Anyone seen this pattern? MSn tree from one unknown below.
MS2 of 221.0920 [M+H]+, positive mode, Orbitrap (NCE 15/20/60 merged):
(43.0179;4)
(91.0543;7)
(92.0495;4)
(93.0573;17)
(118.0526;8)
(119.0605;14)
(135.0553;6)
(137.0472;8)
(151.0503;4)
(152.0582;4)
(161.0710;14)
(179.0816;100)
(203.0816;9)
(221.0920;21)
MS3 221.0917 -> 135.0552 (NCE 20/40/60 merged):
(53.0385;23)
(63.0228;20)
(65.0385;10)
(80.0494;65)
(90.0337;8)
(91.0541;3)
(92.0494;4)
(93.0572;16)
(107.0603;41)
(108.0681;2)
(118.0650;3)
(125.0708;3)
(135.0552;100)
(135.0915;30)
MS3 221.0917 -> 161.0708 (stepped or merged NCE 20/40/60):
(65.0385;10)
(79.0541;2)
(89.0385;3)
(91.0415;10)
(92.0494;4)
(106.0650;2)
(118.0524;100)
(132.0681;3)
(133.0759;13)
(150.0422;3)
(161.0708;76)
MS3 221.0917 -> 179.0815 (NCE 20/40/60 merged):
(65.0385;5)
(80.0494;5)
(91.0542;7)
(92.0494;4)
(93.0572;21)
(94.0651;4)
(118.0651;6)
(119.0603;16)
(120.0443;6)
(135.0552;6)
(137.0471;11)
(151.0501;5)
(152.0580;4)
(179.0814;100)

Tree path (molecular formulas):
C11H13N2O3+ -(C4H6O2)-> C7H7N2O+
C11H13N2O3+ -(C2H4O2)-> C9H9N2O+
C11H13N2O3+ -(C2H2O)-> C9H11N2O2+
Q: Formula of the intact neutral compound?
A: C11H12N2O3
Q: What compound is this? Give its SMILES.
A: CC1CC(=O)Nc2cc(C(=O)O)ccc2N1
